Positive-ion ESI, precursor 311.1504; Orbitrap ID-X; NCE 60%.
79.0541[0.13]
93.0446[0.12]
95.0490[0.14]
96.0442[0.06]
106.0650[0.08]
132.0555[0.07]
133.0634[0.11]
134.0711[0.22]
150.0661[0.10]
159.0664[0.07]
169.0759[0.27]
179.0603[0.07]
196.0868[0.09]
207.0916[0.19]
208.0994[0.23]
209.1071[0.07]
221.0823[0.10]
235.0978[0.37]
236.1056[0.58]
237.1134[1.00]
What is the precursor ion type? [M+H]+
neutral_monoisotopic_mass: 310.1430
Which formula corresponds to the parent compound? C17H18N4O2
Major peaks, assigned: 237.1134 C14H13N4+, 235.0978 C14H11N4+, 134.0711 C7H8N3+, 133.0634 C7H7N3+, 79.0541 C6H7+
What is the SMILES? CCOC(C(=O)Nc1cnc2n[nH]c(C)c2c1)c1ccccc1
